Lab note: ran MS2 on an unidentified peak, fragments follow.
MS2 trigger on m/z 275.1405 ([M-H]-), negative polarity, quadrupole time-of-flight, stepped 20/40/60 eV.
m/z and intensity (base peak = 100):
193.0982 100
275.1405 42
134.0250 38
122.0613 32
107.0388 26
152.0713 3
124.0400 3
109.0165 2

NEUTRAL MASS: 276.1474
FRAGMENTS: 193.0982 C10H13N2O2-; 134.0250 C7H4NO2-; 122.0613 C7H8NO-
FORMULA: C15H20N2O3
RDBE: 7
SMILES: CN(CC(=O)Nc1cccc(OC)c1)C(=O)C1CCC1
